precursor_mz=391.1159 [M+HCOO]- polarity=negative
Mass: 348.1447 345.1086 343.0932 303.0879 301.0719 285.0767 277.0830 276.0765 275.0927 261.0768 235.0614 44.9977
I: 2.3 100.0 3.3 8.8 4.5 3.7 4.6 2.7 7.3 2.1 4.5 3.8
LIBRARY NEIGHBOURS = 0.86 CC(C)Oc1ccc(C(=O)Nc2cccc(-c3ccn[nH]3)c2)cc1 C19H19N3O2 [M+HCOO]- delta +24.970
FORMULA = C18H14N6O2
GROUPS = phenol; benzene ring; pyrimidine
SMILES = Nc1nc(N)c2nc(-c3cccc(O)c3)c(-c3cccc(O)c3)nc2n1
INSTRUMENT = Orbitrap ID-X
COLLISION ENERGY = stepped or merged NCE 15/20/60
